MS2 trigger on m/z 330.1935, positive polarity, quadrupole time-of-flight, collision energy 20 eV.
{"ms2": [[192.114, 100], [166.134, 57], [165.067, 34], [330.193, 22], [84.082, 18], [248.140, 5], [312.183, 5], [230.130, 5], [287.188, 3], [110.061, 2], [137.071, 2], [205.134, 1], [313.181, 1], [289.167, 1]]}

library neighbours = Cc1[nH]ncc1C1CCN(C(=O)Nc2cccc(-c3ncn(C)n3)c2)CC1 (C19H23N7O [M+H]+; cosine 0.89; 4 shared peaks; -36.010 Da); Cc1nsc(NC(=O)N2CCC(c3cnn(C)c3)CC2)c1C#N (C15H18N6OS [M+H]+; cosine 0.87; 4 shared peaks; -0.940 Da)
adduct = [M+H]+
formula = C17H23N5O2
precursor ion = C17H24N5O2+
fragments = 192.114 C10H14N3O+; 166.134 C9H16N3+; 165.067 C8H9N2O2+
smiles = Cc1cnn(C2CCCN(C(=O)Nc3c(C)noc3C3CC3)C2)c1
